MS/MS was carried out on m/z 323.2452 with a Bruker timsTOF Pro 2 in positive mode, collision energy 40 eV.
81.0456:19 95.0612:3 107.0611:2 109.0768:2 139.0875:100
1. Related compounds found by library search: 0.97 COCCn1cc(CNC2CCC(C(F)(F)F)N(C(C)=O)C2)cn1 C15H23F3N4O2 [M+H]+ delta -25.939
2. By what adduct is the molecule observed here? [M+H]+
3. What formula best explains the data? C17H30N4O2
4. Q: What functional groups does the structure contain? methoxy; tertiary amine; piperazine; pyrazole
5. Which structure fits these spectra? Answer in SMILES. C(c1cnn(CCOC)c1)N1CCN(C2CCOCC2)CC1C
